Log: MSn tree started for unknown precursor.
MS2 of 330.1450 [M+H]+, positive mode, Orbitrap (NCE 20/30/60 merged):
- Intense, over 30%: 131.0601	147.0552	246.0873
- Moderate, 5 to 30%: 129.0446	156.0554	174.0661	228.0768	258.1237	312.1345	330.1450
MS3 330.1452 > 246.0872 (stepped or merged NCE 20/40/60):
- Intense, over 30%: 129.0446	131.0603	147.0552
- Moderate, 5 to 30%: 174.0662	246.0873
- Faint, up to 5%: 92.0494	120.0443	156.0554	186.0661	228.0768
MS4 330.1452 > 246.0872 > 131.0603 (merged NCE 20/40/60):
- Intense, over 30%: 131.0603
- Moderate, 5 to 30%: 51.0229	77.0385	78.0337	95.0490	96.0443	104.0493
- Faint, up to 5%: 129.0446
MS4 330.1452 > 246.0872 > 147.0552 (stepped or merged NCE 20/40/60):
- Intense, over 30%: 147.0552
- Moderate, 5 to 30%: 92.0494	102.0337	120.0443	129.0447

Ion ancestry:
C17H20N3O4+ -(C5H8O)-> C12H12N3O3+ -(C4H5NO3)-> C8H7N2+
- Which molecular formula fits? C17H19N3O4
- Give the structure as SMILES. O=C(O)CCN(C(=O)c1nccc2cccnc12)C1CCOCC1
